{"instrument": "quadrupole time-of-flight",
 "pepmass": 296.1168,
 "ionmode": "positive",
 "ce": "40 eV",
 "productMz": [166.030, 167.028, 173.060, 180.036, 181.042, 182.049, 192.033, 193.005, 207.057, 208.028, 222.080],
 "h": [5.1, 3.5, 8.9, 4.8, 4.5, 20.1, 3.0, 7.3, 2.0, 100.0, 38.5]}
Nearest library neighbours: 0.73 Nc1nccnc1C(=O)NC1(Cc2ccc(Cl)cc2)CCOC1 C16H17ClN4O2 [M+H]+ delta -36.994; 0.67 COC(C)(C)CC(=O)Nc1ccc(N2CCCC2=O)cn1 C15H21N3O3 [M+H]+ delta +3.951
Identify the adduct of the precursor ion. [M+H]+
Formula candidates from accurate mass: C14H18ClN3O2 (+2.6 ppm), C12H14FN5O3 (+4.9 ppm), C9H19Cl2N7 (+5.5 ppm), C17H14FN3O (-8.7 ppm), C11H22ClN3O2S (-8.8 ppm); 31 CHNOPSFCl formulas within 10 ppm
Empirical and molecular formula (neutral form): C14H18ClN3O2
Assign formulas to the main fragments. 222.080 C11H13ClN3+; 208.028 C9H7ClN3O+; 182.049 C8H9ClN3+
Predicted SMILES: CCOC(CC)C(=O)Nc1nc2cc(Cl)ccc2n1C
